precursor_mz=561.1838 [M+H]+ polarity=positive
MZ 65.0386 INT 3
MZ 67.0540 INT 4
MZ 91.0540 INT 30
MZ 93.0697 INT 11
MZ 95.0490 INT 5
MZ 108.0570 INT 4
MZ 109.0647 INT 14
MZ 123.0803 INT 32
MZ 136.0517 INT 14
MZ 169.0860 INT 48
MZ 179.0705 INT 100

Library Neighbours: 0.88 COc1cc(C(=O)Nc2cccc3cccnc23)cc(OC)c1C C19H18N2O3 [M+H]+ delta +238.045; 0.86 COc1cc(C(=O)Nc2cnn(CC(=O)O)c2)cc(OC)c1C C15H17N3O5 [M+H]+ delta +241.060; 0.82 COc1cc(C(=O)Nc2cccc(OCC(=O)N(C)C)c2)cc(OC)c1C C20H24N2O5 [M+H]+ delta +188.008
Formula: C26H32N4O6S2
Fragments: 179.0705 C10H11O3+; 136.0517 C8H8O2+; 123.0803 C8H11O+; 109.0647 C7H9O+; 108.0570 C7H8O+; 93.0697 C7H9+; 91.0540 C7H7+
Rdbe: 13
Smiles: c1(CN(CCCc2ccccc2)C(=O)c2cc(OC)c(C)c(OC)c2)nc(C(=O)NS(=O)(=O)NCC)cs1
Instrument: Orbitrap ID-X
Collision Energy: 60% (normalized)
